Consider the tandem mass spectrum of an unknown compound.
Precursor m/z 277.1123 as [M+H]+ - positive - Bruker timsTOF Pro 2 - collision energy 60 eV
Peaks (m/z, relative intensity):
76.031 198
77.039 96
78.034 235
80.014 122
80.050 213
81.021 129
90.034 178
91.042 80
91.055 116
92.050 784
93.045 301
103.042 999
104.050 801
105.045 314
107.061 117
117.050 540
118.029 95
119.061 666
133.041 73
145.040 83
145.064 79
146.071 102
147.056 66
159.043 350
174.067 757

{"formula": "C13H16N4OS", "smiles": "Cn1ncc(C(=O)N2CCSCC2)c1-n1cccc1"}
